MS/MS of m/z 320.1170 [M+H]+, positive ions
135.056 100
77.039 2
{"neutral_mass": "319.1088", "candidate_formulas": "C11H15F2N5O4 (+1.6 ppm), C14H17N5O2S (-1.8 ppm), C16H18ClN3O2 (+3.0 ppm); 53 CHNOPSFCl formulas within 10 ppm", "formula": "C16H18ClN3O2", "fragments": "135.056 C7H7N2O+", "smiles": "COC(CNC(=O)c1n[nH]c2c1CCC2)c1cccc(Cl)c1", "instrument": "Bruker timsTOF Pro 2", "collision_energy": "40 eV", "ccs": "176.3"}
